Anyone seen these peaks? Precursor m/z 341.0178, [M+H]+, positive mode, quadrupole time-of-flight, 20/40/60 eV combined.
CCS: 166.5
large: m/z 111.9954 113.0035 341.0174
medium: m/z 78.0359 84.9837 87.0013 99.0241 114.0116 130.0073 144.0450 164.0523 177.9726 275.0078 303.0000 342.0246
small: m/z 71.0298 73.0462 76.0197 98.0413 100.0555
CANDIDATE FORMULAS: C11H11ClF2N2O4S (+2.7 ppm), C11H14ClO8P (-2.8 ppm), C6H12Cl2F2N6O2S (+5.2 ppm); 142 CHNOPSFCl formulas within 10 ppm
FORMULA: C11H11ClF2N2O4S
FRAGMENTS: 303.0000 C11H9ClFN2O3S+; 177.9726 C5H5ClNO2S+; 164.0523 C6H8F2NO2+; 144.0450 C6H7FNO2+; 113.0035 C5H2FO2+; 111.9954 C5H3ClN+; 100.0555 C5H7FN+; 99.0241 C5H4FO+
SMILES: Clc1cncc(S(=O)(=O)N2CCC(F)(F)C(C(=O)O)C2)c1
